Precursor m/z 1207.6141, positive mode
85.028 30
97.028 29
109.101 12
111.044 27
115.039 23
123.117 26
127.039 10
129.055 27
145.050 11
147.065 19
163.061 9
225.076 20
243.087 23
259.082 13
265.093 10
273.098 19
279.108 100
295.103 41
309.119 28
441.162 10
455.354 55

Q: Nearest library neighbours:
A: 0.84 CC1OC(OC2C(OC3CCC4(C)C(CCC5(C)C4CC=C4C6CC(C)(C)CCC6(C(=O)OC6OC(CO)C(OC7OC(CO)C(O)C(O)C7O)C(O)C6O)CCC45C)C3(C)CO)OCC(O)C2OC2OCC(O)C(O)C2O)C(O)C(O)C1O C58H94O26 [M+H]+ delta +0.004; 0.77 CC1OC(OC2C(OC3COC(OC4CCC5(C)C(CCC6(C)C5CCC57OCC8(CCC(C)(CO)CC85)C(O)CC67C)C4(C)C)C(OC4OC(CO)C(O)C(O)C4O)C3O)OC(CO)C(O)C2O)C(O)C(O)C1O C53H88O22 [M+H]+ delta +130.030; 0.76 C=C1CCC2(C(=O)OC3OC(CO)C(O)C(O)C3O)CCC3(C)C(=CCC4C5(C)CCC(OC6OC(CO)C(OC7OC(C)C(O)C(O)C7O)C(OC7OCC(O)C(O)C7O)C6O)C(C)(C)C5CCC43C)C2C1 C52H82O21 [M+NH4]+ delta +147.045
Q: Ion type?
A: [M+H]+
Q: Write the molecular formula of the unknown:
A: C58H94O26
Q: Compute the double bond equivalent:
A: 12
Q: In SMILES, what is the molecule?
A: CC(C)=CC1CC(C)(O)C2C3CCC4C5(C)CCC(OC6OCC(O)C(OC7OC(COC8OC(CO)C(O)C(O)C8O)C(O)C(O)C7OC7OCC(O)C(O)C7O)C6OC6OC(C)C(O)C(O)C6O)C(C)(C)C5CCC4(C)C34COC2(C4)O1
Q: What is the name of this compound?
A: Jujuboside A
Q: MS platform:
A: Orbitrap ID-X
Q: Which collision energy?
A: 15% (normalized)
